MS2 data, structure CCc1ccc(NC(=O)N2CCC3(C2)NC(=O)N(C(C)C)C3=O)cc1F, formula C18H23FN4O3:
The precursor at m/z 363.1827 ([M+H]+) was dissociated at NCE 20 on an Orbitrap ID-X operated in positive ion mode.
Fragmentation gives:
• 74.0962 / 2
• 139.0501 / 13
• 166.0662 / 4
• 180.1016 / 3
• 182.0562 / 3
• 196.0715 / 6
• 198.1235 / 100
• 224.1031 / 7
• 363.1823 / 10
